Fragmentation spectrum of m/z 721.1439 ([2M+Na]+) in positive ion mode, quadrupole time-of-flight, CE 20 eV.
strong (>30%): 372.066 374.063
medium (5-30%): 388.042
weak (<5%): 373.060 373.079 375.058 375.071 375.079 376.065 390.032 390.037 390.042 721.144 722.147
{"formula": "C15H16ClN5OS"}
